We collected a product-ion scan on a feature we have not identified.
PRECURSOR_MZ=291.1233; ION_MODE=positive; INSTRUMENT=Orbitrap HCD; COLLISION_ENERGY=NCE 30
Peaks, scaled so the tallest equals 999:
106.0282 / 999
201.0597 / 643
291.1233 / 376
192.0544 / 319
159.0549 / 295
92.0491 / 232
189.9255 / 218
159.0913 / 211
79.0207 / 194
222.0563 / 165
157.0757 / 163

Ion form [M+H-H2O]+; neutral M computed as 291.1233 + 17.0033 = 308.1266.
Entry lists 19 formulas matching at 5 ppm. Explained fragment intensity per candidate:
C9H20N6O4S -0.3 ppm, 51%
C17H16N4O2 -2.4 ppm, 55%
C8H18FN8O2P -2.8 ppm, 55%
Candidate C17H16N4O2 preferred (-2.4 ppm, RDBE 12); candidates such as C8H18FN8O2P achieve the same coverage only with more heteroatom kinds.
Consistent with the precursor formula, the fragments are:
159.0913 C10H11N2+, loss of C7H4N2O
157.0757 C10H9N2+, loss of C7H6N2O
106.0282 C6H4NO+, loss of C11H11N3
Pieces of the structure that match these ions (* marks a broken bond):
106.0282 *C(=O)c1cccnc1
Compound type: Azoles / Pyrazoles
Confirmed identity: nifenazone, C17H16N4O2, Cc1c(NC(=O)c2cccnc2)c(=O)n(-c2ccccc2)n1C
